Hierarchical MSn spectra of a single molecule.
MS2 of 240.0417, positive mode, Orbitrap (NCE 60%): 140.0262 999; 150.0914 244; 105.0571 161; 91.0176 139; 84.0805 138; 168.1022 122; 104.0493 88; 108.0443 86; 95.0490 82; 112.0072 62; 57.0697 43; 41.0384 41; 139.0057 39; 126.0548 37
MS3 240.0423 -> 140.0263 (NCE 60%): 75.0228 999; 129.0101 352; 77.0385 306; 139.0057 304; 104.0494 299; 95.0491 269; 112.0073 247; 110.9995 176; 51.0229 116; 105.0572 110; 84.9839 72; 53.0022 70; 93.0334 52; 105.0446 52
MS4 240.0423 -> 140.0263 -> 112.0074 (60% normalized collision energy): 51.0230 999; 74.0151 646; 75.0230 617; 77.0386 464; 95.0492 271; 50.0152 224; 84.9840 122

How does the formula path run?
C11H11ClNO3+ -(C4H4O3)-> C7H7ClN+ -(CH2N)-> C6H5Cl+
1. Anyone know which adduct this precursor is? [M+H]+
2. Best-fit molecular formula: C11H10ClNO3
3. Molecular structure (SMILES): O=C(O)C1CC(=O)N(c2cccc(Cl)c2)C1
